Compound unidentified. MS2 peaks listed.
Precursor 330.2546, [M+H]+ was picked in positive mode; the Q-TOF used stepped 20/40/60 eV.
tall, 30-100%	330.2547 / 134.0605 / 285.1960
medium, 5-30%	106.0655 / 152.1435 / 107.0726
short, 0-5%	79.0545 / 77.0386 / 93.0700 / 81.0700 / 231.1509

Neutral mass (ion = [M+H]+): 330.2546 - 1.0073 = 329.2473 Da.
A 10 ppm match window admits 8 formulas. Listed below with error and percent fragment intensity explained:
C17H32FN3O2 -1.6 ppm, 58%
C20H31N3O +1.9 ppm, 100%
C10H29F2N9O +3.1 ppm, 39%
C13H28FN9 +6.5 ppm, 71%
In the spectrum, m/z 231.1509 is attributed to C14H19N2O+ from C20H31N3O, which C13H28FN9 cannot reproduce.
Fragment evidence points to C20H31N3O; deviation +1.9 ppm, 7 rings plus double bonds.
Fragment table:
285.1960 C18H25N2O+, loss of dimethylamine or ethylamine (C2H7N)
152.1435 C10H18N+, loss of C10H14N2O
134.0605 C8H8NO+, loss of C12H24N2
107.0726 C7H9N+, loss of C13H23N2O
106.0655 C7H8N+, loss of C13H24N2O
79.0545 C6H7+, loss of C14H25N3O
Assign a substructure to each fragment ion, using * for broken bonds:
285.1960 *C1CCC2(CC1)CCN(C(=O)Cc1ccc(C)nc1)CC2
134.0605 *C(=O)Cc1ccc(C)nc1
107.0726 *Cc1ccc(C)nc1
106.0655 *Cc1ccc(C)nc1
We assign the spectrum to 1-[9-(dimethylamino)-3-azaspiro[5.5]undecan-3-yl]-2-(6-methylpyridin-3-yl)ethan-1-one, formula C20H31N3O, SMILES Cc1ccc(CC(=O)N2CCC3(CCC(N(C)C)CC3)CC2)cn1.
